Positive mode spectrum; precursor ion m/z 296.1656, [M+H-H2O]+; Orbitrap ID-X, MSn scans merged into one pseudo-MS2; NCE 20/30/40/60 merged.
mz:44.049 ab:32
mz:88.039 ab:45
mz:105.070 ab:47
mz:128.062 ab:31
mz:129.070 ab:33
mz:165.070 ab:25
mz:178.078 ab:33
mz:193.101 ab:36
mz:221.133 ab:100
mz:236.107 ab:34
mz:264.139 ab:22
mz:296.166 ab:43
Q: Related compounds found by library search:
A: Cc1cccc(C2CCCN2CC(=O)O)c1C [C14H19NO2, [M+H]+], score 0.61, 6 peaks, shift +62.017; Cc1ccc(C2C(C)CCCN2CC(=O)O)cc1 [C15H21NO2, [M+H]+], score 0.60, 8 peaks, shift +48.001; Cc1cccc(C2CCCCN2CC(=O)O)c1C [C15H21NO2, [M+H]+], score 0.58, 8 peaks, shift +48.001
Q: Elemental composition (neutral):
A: C19H23NO3
Q: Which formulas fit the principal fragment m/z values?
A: 236.107 C16H14NO+, 221.133 C17H17+, 193.101 C15H13+, 105.070 C8H9+, 88.039 C3H6NO2+
Q: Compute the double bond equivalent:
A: 9
Q: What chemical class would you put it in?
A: Organoheterocyclic compounds / Indoles and derivatives
Q: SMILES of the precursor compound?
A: COC(=O)N1CCC2C1CCCC2(O)C#Cc1cccc(C)c1
Q: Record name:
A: Mavoglurant
